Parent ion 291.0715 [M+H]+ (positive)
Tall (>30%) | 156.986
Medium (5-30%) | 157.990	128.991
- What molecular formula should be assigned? C12H13ClF2N2O2
- Functional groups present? amide; benzene ring; aryl fluoride; aryl chloride
- Identify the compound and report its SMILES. CC(NC(=O)c1ccc(F)c(Cl)c1)C(=O)NCCF
- Which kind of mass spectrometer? Bruker timsTOF Pro 2
- Which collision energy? 40 eV
- Collision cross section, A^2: 230.2
